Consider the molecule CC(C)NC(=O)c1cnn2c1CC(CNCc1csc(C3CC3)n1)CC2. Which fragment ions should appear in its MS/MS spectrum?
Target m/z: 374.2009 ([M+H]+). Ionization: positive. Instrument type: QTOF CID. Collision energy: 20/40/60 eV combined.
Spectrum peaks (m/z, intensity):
          MZ    intensity
    374.2016          100
    315.1279           71
    138.0376           70
     70.9953           17
    258.1062           16
    161.0714           15
    289.1484           12
    269.1399           10
    167.0641            9
    126.0376            9
    286.1014            6
    163.0869            6
Collision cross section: 193.9
